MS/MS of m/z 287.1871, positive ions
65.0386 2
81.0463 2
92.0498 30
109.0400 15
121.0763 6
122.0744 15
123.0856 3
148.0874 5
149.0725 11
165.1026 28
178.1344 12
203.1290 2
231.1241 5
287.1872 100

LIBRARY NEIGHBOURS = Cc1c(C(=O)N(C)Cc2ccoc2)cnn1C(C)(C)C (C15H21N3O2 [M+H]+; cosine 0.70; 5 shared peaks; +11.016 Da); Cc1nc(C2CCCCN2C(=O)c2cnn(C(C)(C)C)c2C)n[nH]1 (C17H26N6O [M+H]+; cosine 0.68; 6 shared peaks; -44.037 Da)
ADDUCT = [M+H]+
NEUTRAL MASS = 286.1794
CANDIDATE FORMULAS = C8H24ClFN8 (+0.6 ppm), C16H22N4O (+1.6 ppm), C15H27ClN2O (-4.8 ppm), C9H19FN10 (+7.0 ppm); 10 CHNOPSFCl formulas within 10 ppm
FORMULA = C16H22N4O
SMILES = Cc1cccnc1N(C)C(=O)c1cc(C(C)(C)C)nn1C
NAME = 3-tert-butyl-N,1-dimethyl-N-(3-methylpyridin-2-yl)-1H-pyrazole-5-carboxamide
INSTRUMENT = Bruker timsTOF Pro 2
COLLISION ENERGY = 20/40/60 eV combined
CCS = 168.0
